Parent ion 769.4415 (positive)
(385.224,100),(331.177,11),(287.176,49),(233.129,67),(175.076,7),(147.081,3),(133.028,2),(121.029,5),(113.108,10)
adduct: [2M+H]+
neutral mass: 384.2161
formula: C21H28N4O3
fragments: 385.224 C21H29N4O3+; 331.177 C17H23N4O3+; 287.176 C17H23N2O2+; 233.129 C13H17N2O2+; 175.076 C11H11O2+; 147.081 C10H11O+; 121.029 C7H5O2+; 113.108 C6H13N2+
smiles: CCc1noc(C(C)N2CCN(C(=O)c3ccccc3OCC3CC3)CC2)n1
name: 1-[2-(cyclopropylmethoxy)benzoyl]-4-[1-(3-ethyl-1,2,4-oxadiazol-5-yl)ethyl]piperazine
instrument: Bruker timsTOF Pro 2
collision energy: 20/40/60 eV combined
ccs: 281.9
